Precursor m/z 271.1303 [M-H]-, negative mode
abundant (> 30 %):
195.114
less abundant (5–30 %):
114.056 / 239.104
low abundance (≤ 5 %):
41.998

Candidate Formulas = C12H20N2O5 (+1.3 ppm), C9H21FN2O6 (-2.9 ppm), C13H16N6O (-3.6 ppm), C15H25ClS (+3.8 ppm), C15H19F3O (-4.5 ppm); 10 CHNOPSFCl formulas within 5 ppm
Formula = C12H20N2O5
Fragments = 239.104 C11H15N2O4-; 195.114 C10H15N2O2-; 114.056 C5H8NO2-; 41.998 CNO-
Diagnostic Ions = 41.998 = cyanate
Groups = carboxylic acid; amide; methoxy; carbamate; pyrrolidine
Smiles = COC(=O)NC(C(=O)N1CCCC1C(=O)O)C(C)C
Instrument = Orbitrap ID-X
Collision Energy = NCE 20%
